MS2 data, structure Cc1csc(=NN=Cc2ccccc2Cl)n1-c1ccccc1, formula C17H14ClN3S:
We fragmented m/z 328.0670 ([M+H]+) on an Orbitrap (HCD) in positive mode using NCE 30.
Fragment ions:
328.0671,0.133|269.0843,0.366|191.0638,0.091|190.0559,1.000|189.0482,0.692|164.0529,0.032|132.0808,0.039|131.0730,0.021
